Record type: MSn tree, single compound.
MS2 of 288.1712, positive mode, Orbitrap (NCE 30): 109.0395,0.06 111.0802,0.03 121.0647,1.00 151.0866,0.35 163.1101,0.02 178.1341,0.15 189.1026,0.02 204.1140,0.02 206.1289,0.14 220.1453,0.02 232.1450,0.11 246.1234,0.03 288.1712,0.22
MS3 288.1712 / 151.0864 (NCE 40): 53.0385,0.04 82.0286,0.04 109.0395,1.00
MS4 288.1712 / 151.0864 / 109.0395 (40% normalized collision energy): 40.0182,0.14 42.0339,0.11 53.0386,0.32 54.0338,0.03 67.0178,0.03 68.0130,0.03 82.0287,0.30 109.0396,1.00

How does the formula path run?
C16H22N3O2+, minus C8H11NO gives C8H11N2O+, minus C3H6 gives C5H5N2O+
Which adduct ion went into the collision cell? [M+H]+
Which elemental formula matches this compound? C16H21N3O2
Resolved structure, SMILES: COc1ccc(CNC(=O)c2cnn(C(C)C)c2C)cc1
